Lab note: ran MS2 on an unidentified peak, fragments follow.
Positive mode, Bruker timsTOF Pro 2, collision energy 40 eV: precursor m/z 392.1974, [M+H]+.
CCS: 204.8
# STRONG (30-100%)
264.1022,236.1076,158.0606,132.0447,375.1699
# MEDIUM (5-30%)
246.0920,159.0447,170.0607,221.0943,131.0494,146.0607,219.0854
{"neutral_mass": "391.1896", "precursor_ion": "C23H26N3O3+", "formula": "C23H25N3O3", "groups": "amide, tertiary amine, benzene ring, piperidine", "smiles": "NC(=O)C1CCN(Cc2cccc(NC(=O)C3=Cc4ccccc4OC3)c2)CC1"}
